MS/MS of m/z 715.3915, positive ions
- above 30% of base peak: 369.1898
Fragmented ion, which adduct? [2M+Na]+
Formula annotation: C18H26N4O3
State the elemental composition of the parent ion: C36H52N8NaO6+
Count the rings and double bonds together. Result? 8
Instrument: Bruker timsTOF Pro 2
Energy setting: stepped 20/40/60 eV
CCS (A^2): 273.0
